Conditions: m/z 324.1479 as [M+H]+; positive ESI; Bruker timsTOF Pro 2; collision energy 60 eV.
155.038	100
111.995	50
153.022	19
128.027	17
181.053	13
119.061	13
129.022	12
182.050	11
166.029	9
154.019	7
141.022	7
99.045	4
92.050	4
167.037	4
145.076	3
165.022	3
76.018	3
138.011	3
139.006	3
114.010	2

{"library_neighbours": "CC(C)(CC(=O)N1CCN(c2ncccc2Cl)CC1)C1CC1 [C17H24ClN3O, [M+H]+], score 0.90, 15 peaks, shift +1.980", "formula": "C16H22ClN3O2", "smiles": "CCOC1CC(C(=O)N2CCN(c3ncccc3Cl)CC2)C1"}
